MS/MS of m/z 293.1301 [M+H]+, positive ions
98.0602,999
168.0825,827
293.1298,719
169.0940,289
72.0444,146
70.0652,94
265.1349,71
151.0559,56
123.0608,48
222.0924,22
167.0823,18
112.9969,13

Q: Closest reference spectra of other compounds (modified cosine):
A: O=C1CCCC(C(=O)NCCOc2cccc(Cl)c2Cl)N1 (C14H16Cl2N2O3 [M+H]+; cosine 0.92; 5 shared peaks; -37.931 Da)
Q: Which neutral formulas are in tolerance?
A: C15H17FN2O3 (+1.7 ppm), C10H21ClN6S (-3.0 ppm), C14H22ClFO3 (-4.5 ppm), C10H18ClFN6O (+4.7 ppm); 30 CHNOPSFCl formulas within 10 ppm
Q: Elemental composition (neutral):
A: C15H17FN2O3
Q: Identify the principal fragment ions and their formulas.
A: 265.1349 C14H18FN2O2+, 168.0825 C9H11FNO+, 98.0602 C5H8NO+, 72.0444 C3H6NO+, 70.0652 C4H8N+
Q: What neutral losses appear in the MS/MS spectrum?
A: CO (carbon monoxide) to 265.1349
Q: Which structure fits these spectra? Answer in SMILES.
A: O=C1CCCC(C(=O)N2CCOc3cccc(F)c3C2)N1
Q: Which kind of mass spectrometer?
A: Bruker timsTOF Pro 2
Q: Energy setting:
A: 20/40/60 eV combined
Q: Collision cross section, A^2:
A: 165.9
